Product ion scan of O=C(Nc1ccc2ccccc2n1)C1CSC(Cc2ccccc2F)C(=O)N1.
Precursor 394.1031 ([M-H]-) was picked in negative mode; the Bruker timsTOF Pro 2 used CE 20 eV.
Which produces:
143.062 22 C9H7N2-
178.033 48 C9H8NOS-
187.022 30 C11H7OS-
197.072 9 C12H9N2O-
198.039 11 C9H9FNOS-
204.049 10 C11H10NOS-
207.029 16 C11H8FOS-
212.083 17 C12H10N3O-
230.030 3 C12H8NO2S-
240.078 81 C13H10N3O2-
250.035 35 C12H9FNO2S-
360.114 7 C21H15FN3O2-
394.104 100 C21H17FN3O2S-
Collision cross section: 199.5
